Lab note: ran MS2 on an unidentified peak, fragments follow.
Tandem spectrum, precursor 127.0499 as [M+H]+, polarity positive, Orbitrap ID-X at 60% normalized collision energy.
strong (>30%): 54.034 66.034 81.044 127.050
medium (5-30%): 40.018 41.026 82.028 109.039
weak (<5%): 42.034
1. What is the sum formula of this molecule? C5H6N2O2
2. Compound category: Organoheterocyclic compounds > Azoles
3. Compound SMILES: Cc1ncc(C(=O)O)[nH]1
4. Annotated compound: 2-Methyl-1H-imidazole-4-carboxylic acid
